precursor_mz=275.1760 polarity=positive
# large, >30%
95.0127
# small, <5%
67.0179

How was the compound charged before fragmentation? [M+H]+
Formulas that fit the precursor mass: C13H23FN2O3 (-2.0 ppm), C16H22N2O2 (+2.2 ppm), C14H27O3P (-3.9 ppm), C11H23ClN6 (+5.3 ppm), C9H19FN8O (+7.8 ppm); 8 CHNOPSFCl formulas within 10 ppm
Give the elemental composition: C16H22N2O2
Degree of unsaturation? 7
Give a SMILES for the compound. c1cc(C(=O)N2CCC(NC(C#C)CCC)CC2)co1
Instrument: Bruker timsTOF Pro 2
CE: 60 eV
CCS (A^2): 163.1
